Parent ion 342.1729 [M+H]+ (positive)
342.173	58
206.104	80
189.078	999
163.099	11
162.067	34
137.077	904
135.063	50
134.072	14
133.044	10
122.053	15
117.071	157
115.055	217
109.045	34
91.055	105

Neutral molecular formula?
C18H20FN5O
Major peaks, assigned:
189.078 C9H9N4O+, 137.077 C9H10F+, 91.055 C7H7+
Diagnostic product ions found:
109.045 = fluorobenzyl, 91.055 = benzyl/tropylium
Give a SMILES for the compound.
Cc1cc(F)ccc1C(C)NC(=O)c1c(C)nn(C)c1-n1cccn1
Which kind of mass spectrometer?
Bruker timsTOF Pro 2
Energy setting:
stepped 20/40/60 eV
CCS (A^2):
180.7
